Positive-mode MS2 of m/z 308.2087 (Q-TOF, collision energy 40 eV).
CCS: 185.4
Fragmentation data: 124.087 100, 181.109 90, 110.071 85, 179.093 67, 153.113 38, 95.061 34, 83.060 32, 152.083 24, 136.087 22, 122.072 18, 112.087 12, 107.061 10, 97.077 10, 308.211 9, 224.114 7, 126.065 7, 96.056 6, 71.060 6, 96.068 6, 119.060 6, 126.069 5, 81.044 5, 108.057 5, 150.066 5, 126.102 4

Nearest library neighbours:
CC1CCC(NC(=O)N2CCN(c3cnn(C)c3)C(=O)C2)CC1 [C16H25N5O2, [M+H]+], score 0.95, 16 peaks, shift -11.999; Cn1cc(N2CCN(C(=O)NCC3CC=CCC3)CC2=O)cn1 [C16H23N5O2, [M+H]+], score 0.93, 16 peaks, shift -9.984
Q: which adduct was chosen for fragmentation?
[M+H]+
Neutral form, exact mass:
307.2008
Candidate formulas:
C15H25N5O2 (+1.9 ppm), C15H33NOS2 (+3.5 ppm), C10H26ClN9 (+4.7 ppm), C12H29N5O2S (-9.0 ppm); 10 CHNOPSFCl formulas within 10 ppm
Composition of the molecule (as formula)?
C15H25N5O2
Precursor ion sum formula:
C15H26N5O2+
rdbe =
6
Output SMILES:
CC(NC(=O)N1CCN(c2cnn(C)c2)C(=O)C1)C(C)(C)C
